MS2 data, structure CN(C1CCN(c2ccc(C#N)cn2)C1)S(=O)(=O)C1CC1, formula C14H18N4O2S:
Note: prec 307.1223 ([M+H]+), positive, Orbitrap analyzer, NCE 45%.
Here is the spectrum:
172.0867 100 C10H10N3+
170.0711 4 C10H8N3+
157.0632 8 C9H7N3+
148.0502 5
144.0553 6 C8H6N3+
132.0553 13 C7H6N3+
121.0392 7
70.0648 24 C4H8N+
